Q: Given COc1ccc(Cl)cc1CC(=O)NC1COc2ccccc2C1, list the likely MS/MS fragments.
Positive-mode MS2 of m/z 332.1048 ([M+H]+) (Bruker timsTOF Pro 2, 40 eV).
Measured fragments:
<mz_array>155.0265 150.0921 133.0655 127.0316 125.0158 107.0495 105.0707 91.0549</mz_array>
<intensity_array>100 6 65 12 62 6 39 6</intensity_array>
Ion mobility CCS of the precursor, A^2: 177.4
